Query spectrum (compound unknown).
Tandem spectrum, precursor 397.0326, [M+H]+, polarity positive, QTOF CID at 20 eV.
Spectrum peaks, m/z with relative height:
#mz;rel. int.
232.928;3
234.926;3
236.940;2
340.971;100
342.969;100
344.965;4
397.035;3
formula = C15H17BrN4O2S
smiles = Cc1ccc(S(=O)(=O)Nc2nn(C(C)(C)C)cc2C#N)c(Br)c1
